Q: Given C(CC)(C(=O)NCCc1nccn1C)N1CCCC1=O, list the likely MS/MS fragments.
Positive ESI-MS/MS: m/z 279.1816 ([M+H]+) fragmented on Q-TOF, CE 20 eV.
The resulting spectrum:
[109.0762 17], [126.0918 62], [126.1036 9], [153.1033 9], [154.0868 21], [261.1706 5], [279.1821 100]
CCS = 162.1
